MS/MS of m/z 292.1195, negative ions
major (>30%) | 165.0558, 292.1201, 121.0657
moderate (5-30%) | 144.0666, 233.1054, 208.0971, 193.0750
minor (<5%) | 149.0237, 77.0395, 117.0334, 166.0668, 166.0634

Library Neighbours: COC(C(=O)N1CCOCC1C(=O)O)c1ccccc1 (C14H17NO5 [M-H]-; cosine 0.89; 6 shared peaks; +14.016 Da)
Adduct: [M-H]-
Neutral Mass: 293.1263
Formula: C15H19NO5
Rdbe: 7
Smiles: COC(C(=O)N1CCOC(CC(=O)O)C1)c1ccccc1
Name: 2-{4-[(2R)-2-methoxy-2-phenylacetyl]morpholin-2-yl}acetic acid
Instrument: Bruker timsTOF Pro 2
Collision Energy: 20/40/60 eV combined
Ccs: 170.5
